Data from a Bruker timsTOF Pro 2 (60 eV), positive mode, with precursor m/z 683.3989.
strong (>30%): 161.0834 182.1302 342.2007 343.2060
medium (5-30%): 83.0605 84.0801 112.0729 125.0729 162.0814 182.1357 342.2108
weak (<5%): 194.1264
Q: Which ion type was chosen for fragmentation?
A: [2M+H]+
Q: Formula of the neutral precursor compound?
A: C17H23N7O
Q: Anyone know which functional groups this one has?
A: tertiary amine, pyridine, morpholine, imidazole, pyrazole
Q: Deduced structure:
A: n1cc(C2C(CNc3ccnc4c3cnn4C)OCCN2C)n(C)c1
